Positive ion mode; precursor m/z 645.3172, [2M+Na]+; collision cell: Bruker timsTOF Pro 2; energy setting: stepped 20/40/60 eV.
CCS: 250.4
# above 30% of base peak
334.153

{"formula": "C18H21N3O2", "precursor_ion": "C36H42N6NaO4+", "fragments": "334.153 C18H21N3NaO2+"}
